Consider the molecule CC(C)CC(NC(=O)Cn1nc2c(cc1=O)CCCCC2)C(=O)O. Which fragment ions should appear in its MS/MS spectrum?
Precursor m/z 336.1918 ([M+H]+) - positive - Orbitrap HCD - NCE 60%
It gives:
(107.0600 3)[C6H7N2+]  (148.0752 3)[C9H10NO+]  (149.0834 3)[C9H11NO+]  (149.1069 17)[C9H13N2+]  (177.1019 100)[C10H13N2O+]
(195.1125 3)
